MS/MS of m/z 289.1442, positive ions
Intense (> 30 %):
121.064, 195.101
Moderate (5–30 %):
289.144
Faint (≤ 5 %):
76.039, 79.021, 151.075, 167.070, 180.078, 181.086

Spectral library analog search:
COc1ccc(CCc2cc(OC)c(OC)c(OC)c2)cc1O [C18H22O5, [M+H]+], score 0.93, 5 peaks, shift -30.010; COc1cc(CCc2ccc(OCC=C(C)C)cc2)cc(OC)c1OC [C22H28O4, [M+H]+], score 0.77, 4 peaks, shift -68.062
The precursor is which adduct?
[M+H]+
What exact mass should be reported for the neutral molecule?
288.1362
Composition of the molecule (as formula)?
C17H20O4
Fragmentation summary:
195.101 C11H15O3+; 180.078 C10H12O3+; 121.064 C8H9O+
DBE:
8
Assign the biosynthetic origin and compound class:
Shikimates and Phenylpropanoids / Stilbenoids
Which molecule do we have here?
Batatasin V
Give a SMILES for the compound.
COc1cc(CCc2ccccc2O)cc(OC)c1OC
Which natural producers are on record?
Empetrum nigrum, Dioscorea preussii and 1 more
Instrument:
Orbitrap ID-X
Which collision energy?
NCE 20
